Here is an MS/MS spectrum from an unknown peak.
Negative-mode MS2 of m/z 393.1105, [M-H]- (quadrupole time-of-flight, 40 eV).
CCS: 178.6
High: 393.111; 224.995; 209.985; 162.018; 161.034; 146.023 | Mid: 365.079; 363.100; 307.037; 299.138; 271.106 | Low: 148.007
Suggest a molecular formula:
C16H21F3N2O4S
Give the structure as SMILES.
O=S(=O)(NC(C1CCCO1)C1(CO)CCC1)c1cccnc1C(F)(F)F
